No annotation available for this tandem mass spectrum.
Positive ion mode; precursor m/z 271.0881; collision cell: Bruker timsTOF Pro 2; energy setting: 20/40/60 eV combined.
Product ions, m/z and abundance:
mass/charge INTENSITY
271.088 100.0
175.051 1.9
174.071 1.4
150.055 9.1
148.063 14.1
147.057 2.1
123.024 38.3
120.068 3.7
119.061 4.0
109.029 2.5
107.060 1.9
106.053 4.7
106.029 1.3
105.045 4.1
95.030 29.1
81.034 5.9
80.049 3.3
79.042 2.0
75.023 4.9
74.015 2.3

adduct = [M+H]+
formula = C15H11FN2O2
smiles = Cc1nc2ccc(NC(=O)c3ccc(F)cc3)cc2o1
